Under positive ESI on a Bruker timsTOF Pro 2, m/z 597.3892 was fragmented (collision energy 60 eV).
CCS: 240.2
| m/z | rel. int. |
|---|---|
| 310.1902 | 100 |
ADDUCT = [2M+Na]+
FORMULA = C17H25N3O
